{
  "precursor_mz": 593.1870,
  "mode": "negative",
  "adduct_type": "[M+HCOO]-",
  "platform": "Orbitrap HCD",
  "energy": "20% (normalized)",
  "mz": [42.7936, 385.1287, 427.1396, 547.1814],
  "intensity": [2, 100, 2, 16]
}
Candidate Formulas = C27H32O12 (-1.1 ppm), C30H33N2O4PS (-1.9 ppm), C29H32ClF3N2OS (+2.2 ppm), C29H34F2O4S2 (+3.9 ppm), C22H42Cl2N2O5S2 (-4.4 ppm); 279 CHNOPSFCl formulas within 5 ppm
Formula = C27H32O12
Fragments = 547.1814 C27H31O12-, 385.1287 C21H21O7-
Class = Phenylpropanoids and polyketides / Flavonoids
Name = Maohuoside A
Smiles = COc1ccc(-c2oc3c(CCC(C)(C)O)c(OC4OC(CO)C(O)C(O)C4O)cc(O)c3c(=O)c2O)cc1
